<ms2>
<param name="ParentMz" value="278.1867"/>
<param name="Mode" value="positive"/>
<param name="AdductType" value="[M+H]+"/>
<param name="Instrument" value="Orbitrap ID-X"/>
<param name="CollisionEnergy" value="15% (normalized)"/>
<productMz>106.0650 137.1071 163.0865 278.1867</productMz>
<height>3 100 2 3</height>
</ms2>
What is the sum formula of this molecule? C15H23N3O2
Write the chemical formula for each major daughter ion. 137.1071 C8H13N2+
Putative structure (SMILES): CC(c1ccccn1)N(C)C(=O)NCC1CCOCC1
